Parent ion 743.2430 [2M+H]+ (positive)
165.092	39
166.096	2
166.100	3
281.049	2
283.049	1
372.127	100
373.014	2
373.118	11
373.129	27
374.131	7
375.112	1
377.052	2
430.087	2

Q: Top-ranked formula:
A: C20H21NO4S
Q: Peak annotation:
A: 372.127 C20H22NO4S+, 165.092 C10H13O2+
Q: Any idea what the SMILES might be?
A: c1c(S(=O)(=O)NCCc2ccc(OC)c(OC)c2)ccc2ccccc12
Q: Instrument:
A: Bruker timsTOF Pro 2
Q: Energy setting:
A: 20 eV
Q: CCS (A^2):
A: 251.3
